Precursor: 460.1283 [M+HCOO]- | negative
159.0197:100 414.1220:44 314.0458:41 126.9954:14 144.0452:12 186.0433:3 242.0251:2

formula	C21H22ClN3O4
fragments	414.1220 C21H21ClN3O4-, 159.0197 C8H3N2O2-, 126.9954 C6H4ClO-
neutral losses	CH2O2 (formic acid from the adduct) to 414.1220
smiles	CC(Oc1ccccc1Cl)C(=O)Nc1ccc2onc(CN3CCOCC3)c2c1
instrument	Orbitrap ID-X
collision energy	stepped or merged NCE 15/20/60
